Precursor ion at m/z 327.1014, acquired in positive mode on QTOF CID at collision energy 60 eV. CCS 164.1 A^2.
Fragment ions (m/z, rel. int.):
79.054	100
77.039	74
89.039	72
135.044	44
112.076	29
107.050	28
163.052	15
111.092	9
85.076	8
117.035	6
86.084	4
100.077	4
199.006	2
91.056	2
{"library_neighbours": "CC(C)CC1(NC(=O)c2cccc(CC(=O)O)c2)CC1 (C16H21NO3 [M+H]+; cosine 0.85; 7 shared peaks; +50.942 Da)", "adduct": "[M+H]+", "formula": "C14H18N2O5S", "fragments": "89.039 C7H5+; 79.054 C6H7+; 77.039 C6H5+", "rdbe": "7", "groups": "carboxylic acid, lactam, sulfonamide, benzene ring", "name": "2-{4-[(4-methyl-5-oxo-1,4-diazepan-1-yl)sulfonyl]phenyl}acetic acid", "smiles": "CN1CCN(S(=O)(=O)c2ccc(CC(=O)O)cc2)CCC1=O"}
